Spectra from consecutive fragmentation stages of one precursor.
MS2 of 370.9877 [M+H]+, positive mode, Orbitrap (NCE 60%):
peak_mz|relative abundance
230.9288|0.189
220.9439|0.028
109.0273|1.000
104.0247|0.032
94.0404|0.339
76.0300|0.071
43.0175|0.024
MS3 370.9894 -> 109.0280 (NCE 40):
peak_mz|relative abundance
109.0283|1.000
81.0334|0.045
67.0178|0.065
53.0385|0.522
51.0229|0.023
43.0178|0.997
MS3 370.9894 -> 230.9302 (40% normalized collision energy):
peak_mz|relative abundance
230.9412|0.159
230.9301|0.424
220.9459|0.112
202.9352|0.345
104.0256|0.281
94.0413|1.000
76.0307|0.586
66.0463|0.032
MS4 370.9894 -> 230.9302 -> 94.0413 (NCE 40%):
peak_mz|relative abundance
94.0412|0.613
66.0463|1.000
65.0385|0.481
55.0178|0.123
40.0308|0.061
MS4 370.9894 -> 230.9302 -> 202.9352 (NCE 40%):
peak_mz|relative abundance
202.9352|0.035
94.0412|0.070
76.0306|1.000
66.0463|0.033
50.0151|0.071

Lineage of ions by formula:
C13H12IN2O3+ -(C7H7IN2O)-> C6H5O2+
C13H12IN2O3+ -(C6H8N2O2)-> C7H4IO+ -(CO)-> C6H4I+
Question: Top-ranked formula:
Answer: C13H11IN2O3
Question: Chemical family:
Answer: Benzoic acids and derivatives
Question: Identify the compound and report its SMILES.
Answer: Cc1occc1C(=O)NNC(=O)c1ccccc1I
